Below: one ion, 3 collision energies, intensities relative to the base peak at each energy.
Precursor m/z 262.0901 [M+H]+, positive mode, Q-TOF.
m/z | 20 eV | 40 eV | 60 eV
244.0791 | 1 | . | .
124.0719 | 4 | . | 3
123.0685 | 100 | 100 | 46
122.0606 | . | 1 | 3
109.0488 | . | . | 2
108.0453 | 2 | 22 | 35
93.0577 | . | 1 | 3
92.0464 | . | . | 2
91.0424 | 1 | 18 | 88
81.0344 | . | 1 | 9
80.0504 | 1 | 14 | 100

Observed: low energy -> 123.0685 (C7H9NO+) base peak; high energy -> 80.0504 (C5H6N+) base peak.
Candidate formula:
C14H15NO2S
Structure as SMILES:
COc1cccc(CS(=O)c2ccc(C)cc2)n1
